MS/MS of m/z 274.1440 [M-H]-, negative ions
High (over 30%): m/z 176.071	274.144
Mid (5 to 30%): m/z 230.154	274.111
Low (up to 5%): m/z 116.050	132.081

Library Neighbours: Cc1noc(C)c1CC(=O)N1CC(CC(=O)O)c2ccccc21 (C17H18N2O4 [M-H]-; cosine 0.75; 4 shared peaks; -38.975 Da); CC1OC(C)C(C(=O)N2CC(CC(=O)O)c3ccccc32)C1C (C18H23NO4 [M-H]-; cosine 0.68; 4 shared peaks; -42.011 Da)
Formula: C16H21NO3
Precursor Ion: C16H20NO3-
Fragments: 230.154 C15H20NO-, 176.071 C10H10NO2-, 132.081 C9H10N-, 116.050 C8H6N-
Neutral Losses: CO2 (carbon dioxide) to 230.154
Groups: carboxylic acid, amide, benzene ring
Smiles: CC(C)(C)CC(=O)N1CC(CC(=O)O)c2ccccc21
Instrument: Orbitrap ID-X
Collision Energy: NCE 20
